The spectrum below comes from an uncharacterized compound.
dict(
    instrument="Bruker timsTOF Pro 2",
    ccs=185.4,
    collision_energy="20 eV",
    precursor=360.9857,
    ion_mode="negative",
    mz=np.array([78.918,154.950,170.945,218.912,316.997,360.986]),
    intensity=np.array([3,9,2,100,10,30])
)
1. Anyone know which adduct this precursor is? [M-H]-
2. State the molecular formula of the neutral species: C12H15BrN2O4S
3. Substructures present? carboxylic acid, tertiary amine, sulfonamide, benzene ring, piperazine, aryl bromide
4. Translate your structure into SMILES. CN1CCN(S(=O)(=O)c2ccc(C(=O)O)cc2Br)CC1
